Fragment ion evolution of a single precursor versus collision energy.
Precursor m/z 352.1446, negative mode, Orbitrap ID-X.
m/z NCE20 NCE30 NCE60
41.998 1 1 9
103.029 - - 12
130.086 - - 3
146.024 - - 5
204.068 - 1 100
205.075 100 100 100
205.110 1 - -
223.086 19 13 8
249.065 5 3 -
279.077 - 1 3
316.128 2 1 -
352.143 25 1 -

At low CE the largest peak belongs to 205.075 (C14H9N2-); by high CE, 204.068 (C14H8N2-) is largest.
ADDUCT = [M-H]-
FORMULA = C23H19N3O
SMILES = c1cccc(CCNC(=O)c2cc(-c3cccnc3)nc3ccccc23)c1
